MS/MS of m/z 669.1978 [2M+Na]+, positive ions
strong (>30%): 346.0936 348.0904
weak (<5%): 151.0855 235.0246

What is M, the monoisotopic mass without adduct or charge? 323.1037
Which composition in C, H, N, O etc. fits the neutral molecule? C15H18ClN3O3
Formula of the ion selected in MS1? C30H36Cl2N6NaO6+
Main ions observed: 151.0855 C8H11N2O+
Structure, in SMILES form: O=C(CNC(=O)c1ccccc1Cl)NC1CCCCNC1=O
Instrument: Bruker timsTOF Pro 2
CE: 60 eV
Collision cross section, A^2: 239.9
